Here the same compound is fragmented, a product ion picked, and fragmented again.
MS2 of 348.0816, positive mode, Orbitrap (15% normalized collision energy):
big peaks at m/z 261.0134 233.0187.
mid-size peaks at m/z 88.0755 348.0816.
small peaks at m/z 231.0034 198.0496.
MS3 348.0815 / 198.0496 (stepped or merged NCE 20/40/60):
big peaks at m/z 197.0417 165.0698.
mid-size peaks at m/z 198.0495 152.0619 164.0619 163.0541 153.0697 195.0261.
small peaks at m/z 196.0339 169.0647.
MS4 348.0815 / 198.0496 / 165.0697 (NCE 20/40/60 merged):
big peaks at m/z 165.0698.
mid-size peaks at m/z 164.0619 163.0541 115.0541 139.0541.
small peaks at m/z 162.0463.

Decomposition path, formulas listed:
C18H19ClNO2S+, minus C5H9ClNO2 gives C13H10S+, minus HS gives C13H9+
{"adduct": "[M+H]+", "formula": "C18H18ClNO2S", "smiles": "O=C(Cc1cc(Cl)ccc1Sc1ccccc1)N1CCOCC1"}
